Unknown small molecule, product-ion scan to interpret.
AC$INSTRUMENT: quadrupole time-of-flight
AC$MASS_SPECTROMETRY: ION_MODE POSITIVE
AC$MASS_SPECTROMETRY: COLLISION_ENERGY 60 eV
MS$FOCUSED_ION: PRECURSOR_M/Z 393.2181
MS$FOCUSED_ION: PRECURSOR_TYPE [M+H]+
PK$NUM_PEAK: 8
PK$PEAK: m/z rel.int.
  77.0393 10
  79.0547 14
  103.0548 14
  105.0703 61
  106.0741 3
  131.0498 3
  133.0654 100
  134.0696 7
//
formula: C24H28N2O3
groups: amide, benzene ring, piperazine
smiles: CCc1ccc(C(=O)N2CCN(C(=O)CC3CCOc4ccccc43)CC2)cc1
